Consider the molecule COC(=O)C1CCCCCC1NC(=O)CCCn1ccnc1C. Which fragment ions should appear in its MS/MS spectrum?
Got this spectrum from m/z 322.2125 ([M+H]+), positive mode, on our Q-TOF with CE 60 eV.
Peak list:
67.0547	207	C5H7+
69.9927	116
70.0290	91	C3H4NO+
81.0699	51	C6H9+
86.0605	206	C4H8NO+
93.0702	115	C7H9+
95.0859	999	C7H11+
112.0397	91	C5H6NO2+
Collision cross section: 176.3
